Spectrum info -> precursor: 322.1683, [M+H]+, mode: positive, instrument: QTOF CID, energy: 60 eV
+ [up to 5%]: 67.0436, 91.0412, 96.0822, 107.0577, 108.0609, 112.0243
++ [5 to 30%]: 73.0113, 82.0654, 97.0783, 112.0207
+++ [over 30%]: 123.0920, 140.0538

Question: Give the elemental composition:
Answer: C15H23N5OS
Question: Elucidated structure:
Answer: CCC(NC(=O)NC(C)c1cn(C)nc1C)c1nc(C)cs1
